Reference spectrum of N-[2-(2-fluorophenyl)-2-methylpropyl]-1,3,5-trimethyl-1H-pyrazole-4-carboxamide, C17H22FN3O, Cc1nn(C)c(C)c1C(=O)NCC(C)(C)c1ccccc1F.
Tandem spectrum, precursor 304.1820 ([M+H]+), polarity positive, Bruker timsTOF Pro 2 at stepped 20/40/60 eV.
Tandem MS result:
83.0295 37
103.0546 20 C8H7+
109.0452 430 C7H6F+
109.0766 24 C6H9N2+
110.0843 233 C6H10N2+
111.0920 371 C6H11N2+
123.0602 26 C8H8F+
137.0714 402 C7H9N2O+
154.0979 63 C7H12N3O+
304.1825 999 C17H23FN3O+
